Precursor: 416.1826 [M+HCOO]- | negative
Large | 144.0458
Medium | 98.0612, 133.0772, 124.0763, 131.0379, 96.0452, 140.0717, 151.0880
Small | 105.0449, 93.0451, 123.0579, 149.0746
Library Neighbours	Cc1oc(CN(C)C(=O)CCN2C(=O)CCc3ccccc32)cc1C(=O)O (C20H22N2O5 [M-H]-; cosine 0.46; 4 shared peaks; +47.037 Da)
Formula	C20H25N3O4
Precursor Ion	C21H26N3O6-
Fragments	151.0880 C8H11N2O-, 144.0458 C9H6NO-, 140.0717 C7H10NO2-, 133.0772 C8H9N2-, 131.0379 C8H5NO-, 124.0763 C7H10NO-, 98.0612 C5H8NO-, 96.0452 C5H6NO-
Smiles	c1ccc2c(c1)C(=O)N(CC(C)(O)C(=O)N1CC(NC(=O)C3CCC3)C1)C2
Instrument	Bruker timsTOF Pro 2
Collision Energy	60 eV
Ccs	204.3
